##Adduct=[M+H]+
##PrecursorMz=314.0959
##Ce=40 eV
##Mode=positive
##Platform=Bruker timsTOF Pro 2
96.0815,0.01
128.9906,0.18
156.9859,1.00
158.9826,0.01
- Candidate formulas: C10H14F3N3O5 (+0.2 ppm), C15H17ClFNO3 (+1.7 ppm), C9H12FN9OS (+5.3 ppm); 52 CHNOPSFCl formulas within 10 ppm
- What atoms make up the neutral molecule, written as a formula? C15H17ClFNO3
- What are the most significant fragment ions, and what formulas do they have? 156.9859 C7H3ClFO+, 128.9906 C6H3ClF+
- What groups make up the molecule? carboxylic acid, amide, benzene ring, aryl fluoride, aryl chloride
- Proposed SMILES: O=C(O)CC1CCCN(C(=O)c2cc(F)cc(Cl)c2)CC1
